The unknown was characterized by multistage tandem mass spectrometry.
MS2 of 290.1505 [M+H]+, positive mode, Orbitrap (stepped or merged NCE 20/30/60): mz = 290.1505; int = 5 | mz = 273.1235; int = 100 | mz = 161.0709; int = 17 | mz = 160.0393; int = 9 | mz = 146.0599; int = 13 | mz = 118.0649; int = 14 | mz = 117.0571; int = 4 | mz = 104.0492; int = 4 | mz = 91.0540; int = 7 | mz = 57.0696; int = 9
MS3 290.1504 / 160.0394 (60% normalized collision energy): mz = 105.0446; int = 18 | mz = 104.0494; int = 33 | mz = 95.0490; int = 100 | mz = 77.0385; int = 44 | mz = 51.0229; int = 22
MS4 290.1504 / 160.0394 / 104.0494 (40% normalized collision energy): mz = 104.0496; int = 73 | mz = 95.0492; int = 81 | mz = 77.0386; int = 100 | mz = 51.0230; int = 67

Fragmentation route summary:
C15H20N3O3+, minus C6H14N2O gives C9H6NO2+, minus C2O2 gives C7H6N+
{"formula": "C15H19N3O3", "smiles": "Cc1ccc(C(N)=O)cc1N1C(=O)CN(CC(C)C)C1=O"}
